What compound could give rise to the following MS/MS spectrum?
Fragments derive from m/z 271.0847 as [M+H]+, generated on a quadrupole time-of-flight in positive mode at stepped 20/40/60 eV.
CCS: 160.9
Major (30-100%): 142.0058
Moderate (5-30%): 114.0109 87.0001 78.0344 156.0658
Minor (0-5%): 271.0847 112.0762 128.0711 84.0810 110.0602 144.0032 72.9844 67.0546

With [M+H]+ as the ion type, we get M = 271.0847 - 1.0073 = 270.0774.
Accurate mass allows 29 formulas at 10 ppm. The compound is C12H15ClN2O3 (+1.1 ppm, 6 rings plus double bonds).
So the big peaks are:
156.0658 C7H10NO3+, loss of C5H6ClN
142.0058 C6H5ClNO+, loss of C6H11NO2
114.0109 C5H5ClN+, loss of C7H11NO3
112.0762 C6H10NO+, loss of C6H6ClNO2
78.0344 C5H4N+, loss of C7H12ClNO3
The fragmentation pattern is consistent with C1(C(=O)O)CCN(C(=O)c2cc(Cl)cn2C)CC1, formula C12H15ClN2O3.
